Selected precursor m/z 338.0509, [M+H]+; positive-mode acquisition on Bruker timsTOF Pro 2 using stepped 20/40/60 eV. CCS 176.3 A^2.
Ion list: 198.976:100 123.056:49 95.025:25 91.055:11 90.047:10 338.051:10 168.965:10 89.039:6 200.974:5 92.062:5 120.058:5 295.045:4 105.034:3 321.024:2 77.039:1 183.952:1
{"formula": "C14H16BrN3O2", "diagnostic_ions": "91.055 = benzyl/tropylium", "smiles": "CCn1ccc(C(=O)NCc2cc(Br)cc(OC)c2)n1", "name": "N-[(3-bromo-5-methoxyphenyl)methyl]-1-ethyl-1H-pyrazole-3-carboxamide"}
